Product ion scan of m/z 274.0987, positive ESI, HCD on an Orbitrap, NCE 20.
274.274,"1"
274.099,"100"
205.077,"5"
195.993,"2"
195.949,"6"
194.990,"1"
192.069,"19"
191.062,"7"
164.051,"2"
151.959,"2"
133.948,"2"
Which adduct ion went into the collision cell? [M+H]+. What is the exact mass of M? 273.0914. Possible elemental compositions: C14H12FN3O2 (+0.3 ppm), C6H14ClF2N7O (-0.8 ppm), C7H12FN9S (-2.3 ppm); 13 CHNOPSFCl formulas within 5 ppm. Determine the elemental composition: C14H12FN3O2. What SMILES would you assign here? Cn1nccc1-c1ccc(F)cc1OCc1ccon1.
